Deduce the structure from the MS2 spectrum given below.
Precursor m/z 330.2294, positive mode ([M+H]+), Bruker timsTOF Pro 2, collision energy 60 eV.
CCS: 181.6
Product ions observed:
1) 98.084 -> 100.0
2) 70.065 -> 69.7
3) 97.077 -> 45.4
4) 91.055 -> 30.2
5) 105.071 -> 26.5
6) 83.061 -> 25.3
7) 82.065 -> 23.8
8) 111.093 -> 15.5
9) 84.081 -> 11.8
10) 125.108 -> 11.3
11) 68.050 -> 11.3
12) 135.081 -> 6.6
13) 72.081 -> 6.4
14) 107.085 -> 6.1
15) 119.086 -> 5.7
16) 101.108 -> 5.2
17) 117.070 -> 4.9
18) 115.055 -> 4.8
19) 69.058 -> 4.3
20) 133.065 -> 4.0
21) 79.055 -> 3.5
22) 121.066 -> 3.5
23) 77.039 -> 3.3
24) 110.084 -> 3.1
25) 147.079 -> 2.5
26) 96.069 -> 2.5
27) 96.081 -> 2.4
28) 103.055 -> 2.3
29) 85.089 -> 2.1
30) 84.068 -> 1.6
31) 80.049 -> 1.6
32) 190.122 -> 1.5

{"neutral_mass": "329.2216", "precursor_ion": "C18H28N5O+", "fragments": "98.084 C5H10N2+, 97.077 C5H9N2+, 70.065 C4H8N+", "formula": "C18H27N5O", "rdbe": "8", "groups": "tertiary amine; benzene ring; piperazine", "smiles": "Cc1cccc(OCCN2CCN(Cc3nnc(C)n3C)CC2)c1"}
